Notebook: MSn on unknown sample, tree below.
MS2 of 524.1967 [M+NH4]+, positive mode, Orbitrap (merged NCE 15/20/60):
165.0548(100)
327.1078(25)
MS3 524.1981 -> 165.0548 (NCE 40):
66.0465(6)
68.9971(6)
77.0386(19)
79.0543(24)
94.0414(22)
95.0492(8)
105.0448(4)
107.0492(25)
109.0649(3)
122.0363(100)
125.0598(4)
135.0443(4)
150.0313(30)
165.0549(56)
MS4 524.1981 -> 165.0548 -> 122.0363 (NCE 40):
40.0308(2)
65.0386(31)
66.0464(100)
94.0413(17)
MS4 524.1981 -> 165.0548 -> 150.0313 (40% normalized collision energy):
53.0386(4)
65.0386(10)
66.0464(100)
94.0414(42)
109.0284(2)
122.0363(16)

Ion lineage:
C21H34NO14+ -(C12H25NO11)-> C9H9O3+ -(C2H3O)-> C7H6O2+
C21H34NO14+ -(C12H25NO11)-> C9H9O3+ -(CH3)-> C8H6O3+
Molecular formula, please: C21H30O14. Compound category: Organic oxygen compounds > Organooxygen compounds > Carbohydrates and carbohydrate conjugates. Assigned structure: COc1cc(O)cc(C)c1C(=O)OC1C(CO)OC(OC2C(O)C(O)C(O)C(O)C2O)C(O)C1O.
